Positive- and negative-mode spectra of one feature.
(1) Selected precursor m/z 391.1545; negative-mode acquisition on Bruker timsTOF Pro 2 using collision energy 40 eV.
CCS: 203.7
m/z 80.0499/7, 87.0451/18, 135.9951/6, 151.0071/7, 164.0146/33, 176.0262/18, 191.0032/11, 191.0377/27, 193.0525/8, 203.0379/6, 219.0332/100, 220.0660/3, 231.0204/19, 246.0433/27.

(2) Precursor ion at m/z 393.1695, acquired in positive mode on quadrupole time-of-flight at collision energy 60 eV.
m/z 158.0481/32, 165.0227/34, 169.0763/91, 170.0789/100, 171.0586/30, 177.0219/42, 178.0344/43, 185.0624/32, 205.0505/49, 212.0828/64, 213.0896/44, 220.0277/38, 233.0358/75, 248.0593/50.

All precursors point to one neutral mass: 392.1618 from 391.1545 as [M-H]-, 392.1622 from 393.1695 as [M+H]+.
formula	C19H25ClN4O3
fragments	from the [M+H]+ precursor, 248.0593 C12H11ClN3O+; 220.0277 C10H7ClN3O+; 177.0219 C9H6ClN2+; 169.0763 C11H9N2+
smiles	CCOCC1CN(C(=O)Nc2cnn(-c3ccc(Cl)cc3)c2CC)CCO1
